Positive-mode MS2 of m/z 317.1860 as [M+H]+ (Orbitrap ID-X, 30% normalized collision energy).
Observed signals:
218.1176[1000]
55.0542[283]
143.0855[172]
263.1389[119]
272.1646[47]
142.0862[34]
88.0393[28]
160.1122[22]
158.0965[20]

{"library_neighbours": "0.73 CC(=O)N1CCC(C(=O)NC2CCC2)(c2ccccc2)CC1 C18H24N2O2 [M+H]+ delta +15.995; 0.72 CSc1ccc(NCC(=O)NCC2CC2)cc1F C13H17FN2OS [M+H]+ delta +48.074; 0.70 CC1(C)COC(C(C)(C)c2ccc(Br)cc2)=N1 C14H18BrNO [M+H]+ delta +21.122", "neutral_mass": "316.1787", "candidate_formulas": "C18H24N2O3 (+0.1 ppm), C10H26ClFN6O2 (-0.8 ppm), C11H21FN8O2 (+5.0 ppm); 14 CHNOPSFCl formulas within 5 ppm", "formula": "C18H24N2O3", "fragments": "272.1646 C17H22NO2+; 263.1389 C14H19N2O3+; 218.1176 C13H16NO2+; 143.0855 C11H11+; 55.0542 C4H7+", "neutral_losses": "CH3NO (formamide (or NH3 + CO)) to 272.1646", "smiles": "NC(=O)C1(c2ccccc2)CCN(C(=O)COCC2CC2)CC1"}
